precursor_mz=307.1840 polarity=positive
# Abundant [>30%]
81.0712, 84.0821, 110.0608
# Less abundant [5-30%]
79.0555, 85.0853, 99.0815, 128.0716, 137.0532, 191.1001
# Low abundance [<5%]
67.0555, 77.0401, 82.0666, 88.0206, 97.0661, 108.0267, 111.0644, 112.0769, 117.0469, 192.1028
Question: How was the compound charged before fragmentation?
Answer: [M+H]+
Question: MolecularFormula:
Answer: C14H24F2N2O3
Question: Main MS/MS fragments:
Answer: 191.1001 C8H13F2N2O+, 137.0532 C4H7F2N2O+, 99.0815 C6H11O+, 84.0821 C5H10N+, 81.0712 C6H9+
Question: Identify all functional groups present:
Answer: urea, piperidine
Question: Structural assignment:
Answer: C1(OCC2CCCCO2)CCN(C(=O)NCC(F)F)CC1
Question: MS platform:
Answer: Bruker timsTOF Pro 2
Question: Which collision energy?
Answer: 40 eV
Question: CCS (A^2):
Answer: 163.3
